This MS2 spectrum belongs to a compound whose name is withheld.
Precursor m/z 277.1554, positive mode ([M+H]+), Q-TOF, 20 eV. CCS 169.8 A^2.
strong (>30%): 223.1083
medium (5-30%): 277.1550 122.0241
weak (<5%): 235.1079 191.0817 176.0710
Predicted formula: C15H20N2O3. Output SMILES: COC1CCN(C(=O)c2ccnc(OC3CCC3)c2)C1.
